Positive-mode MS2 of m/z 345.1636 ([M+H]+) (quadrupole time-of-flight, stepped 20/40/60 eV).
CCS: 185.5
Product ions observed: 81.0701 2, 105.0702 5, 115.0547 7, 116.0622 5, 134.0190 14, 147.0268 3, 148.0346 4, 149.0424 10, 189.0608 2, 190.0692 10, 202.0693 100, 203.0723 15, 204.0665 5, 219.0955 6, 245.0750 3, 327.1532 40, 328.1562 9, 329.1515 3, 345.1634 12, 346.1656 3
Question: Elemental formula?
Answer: C19H24N2O2S
Question: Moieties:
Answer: amide; alcohol; benzene ring; thiazole
Question: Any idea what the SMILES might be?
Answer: Cc1sc(CCNC(=O)CC2(O)CCCC2)nc1-c1ccccc1
